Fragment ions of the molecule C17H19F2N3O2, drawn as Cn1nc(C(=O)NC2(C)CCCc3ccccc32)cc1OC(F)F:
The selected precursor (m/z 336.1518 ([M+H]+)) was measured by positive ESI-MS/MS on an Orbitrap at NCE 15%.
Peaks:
# +++ 30-100%
192.0576 [C6H8F2N3O2+]
# ++ 5-30%
145.1009 [C11H13+] 193.0416 [C9H6FN2O2+]
# + 0-5%
175.0314 [C6H5F2N2O2+]
